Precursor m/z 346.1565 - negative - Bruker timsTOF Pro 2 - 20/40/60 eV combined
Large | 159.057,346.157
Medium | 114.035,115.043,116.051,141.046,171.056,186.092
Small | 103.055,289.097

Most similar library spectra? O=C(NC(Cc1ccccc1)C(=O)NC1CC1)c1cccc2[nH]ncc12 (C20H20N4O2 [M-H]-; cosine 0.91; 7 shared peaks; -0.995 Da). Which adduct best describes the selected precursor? [M-H]-. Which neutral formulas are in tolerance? C12H23FN7O2P (+0.8 ppm), C21H21N3O2 (+1.2 ppm), C11H28ClFN5O2P (-4.4 ppm), C17H17N9 (+8.9 ppm), C18H22F5N (-10.0 ppm); 51 CHNOPSFCl formulas within 10 ppm. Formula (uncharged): C21H21N3O2. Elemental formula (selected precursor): C21H20N3O2-. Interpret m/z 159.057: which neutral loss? C12H13NO. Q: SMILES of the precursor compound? c1cccc(CC(NC(=O)c2ccc3cc[nH]c3c2)C(=O)NC2CC2)c1. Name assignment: N-cyclopropyl-2-[(1H-indol-6-yl)formamido]-3-phenylpropanamide.
